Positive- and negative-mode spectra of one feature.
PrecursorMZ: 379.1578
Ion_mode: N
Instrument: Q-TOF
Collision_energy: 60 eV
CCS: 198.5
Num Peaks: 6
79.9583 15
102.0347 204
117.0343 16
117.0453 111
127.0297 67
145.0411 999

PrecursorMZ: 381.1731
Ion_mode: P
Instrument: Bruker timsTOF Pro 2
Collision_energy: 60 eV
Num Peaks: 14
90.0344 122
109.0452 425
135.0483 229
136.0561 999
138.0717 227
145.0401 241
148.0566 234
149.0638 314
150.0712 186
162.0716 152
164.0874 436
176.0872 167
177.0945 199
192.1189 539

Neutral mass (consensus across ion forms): 380.1651 from 379.1578 as [M-H]-, 380.1658 from 381.1731 as [M+H]+
Formula: C21H21FN4O2
Fragments: from the [M-H]- precursor, 145.0411 C8H5N2O-, 127.0297 C8H3N2-, 117.0453 C7H5N2-, 102.0347 C7H4N-
Smiles: Cc1cc(F)ccc1N1CCCC(NC(=O)c2n[nH]c(=O)c3ccccc23)C1
